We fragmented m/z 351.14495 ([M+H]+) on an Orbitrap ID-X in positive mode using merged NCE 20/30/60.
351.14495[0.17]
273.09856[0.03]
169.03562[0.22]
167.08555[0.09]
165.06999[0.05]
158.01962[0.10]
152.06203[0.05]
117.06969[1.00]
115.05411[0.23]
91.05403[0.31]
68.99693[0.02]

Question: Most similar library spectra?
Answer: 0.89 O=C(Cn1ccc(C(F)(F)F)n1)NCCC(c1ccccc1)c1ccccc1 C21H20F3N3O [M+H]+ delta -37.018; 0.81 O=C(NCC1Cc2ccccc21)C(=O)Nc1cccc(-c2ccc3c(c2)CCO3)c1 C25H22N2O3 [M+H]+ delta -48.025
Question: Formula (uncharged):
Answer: C19H18N4O3
Question: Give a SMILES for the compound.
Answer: O=C(NCCC(c1ccccc1)c1ccccc1)c1n[nH]c(=O)[nH]c1=O
